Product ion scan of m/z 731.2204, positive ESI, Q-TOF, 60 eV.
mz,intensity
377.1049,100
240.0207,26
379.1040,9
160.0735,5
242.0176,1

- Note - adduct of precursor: [2M+Na]+
- Elemental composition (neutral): C18H18N4O2S
- Annotate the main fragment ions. 240.0207 C10H7N3NaOS+; 160.0735 C8H11NNaO+
- Structure, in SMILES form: c1cccc(-c2nnc(CNC(=O)N3CCCC3c3ccco3)s2)c1
